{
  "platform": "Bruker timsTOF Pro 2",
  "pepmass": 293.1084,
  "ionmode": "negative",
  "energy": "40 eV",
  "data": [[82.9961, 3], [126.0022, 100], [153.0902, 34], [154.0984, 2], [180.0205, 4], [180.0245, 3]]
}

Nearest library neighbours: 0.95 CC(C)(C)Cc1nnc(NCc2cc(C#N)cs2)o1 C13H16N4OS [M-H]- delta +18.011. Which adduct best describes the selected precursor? [M-H]-. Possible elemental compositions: C13H18N4O2S (+2.1 ppm), C11H20FN2O4P (+4.1 ppm), C8H18F4N4OS (+6.6 ppm); 31 CHNOPSFCl formulas within 10 ppm. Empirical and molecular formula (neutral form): C13H18N4O2S. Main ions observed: 180.0245 C7H6N3OS-, 126.0022 C5H4NOS-, 82.9961 C4H3S-. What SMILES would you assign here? CC(C)(C)Cc1nnc(NCc2cc(C(N)=O)cs2)o1.
